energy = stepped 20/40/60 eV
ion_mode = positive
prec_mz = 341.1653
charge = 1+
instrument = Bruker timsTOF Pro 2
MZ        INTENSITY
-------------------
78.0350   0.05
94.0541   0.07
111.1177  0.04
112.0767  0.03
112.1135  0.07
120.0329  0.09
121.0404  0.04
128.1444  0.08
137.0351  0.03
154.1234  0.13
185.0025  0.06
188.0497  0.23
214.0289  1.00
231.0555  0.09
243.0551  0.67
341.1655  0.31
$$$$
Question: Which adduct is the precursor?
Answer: [M+H]+
Question: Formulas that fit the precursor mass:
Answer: C15H24N4O3S (+3.3 ppm), C15H24F4N2S (-4.7 ppm), C14H28O7S (+7.2 ppm), C19H26ClFO2 (-7.4 ppm), C17H25ClN2O3 (+7.8 ppm); 44 CHNOPSFCl formulas within 10 ppm
Question: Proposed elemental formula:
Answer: C15H24N4O3S
Question: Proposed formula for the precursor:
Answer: C15H25N4O3S+
Question: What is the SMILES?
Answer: CNS(=O)(=O)c1ccc(NC(=O)N2CC(C)(C)C2C(C)C)nc1
Question: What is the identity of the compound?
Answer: 3,3-dimethyl-N-[5-(methylsulfamoyl)pyridin-2-yl]-2-(propan-2-yl)azetidine-1-carboxamide
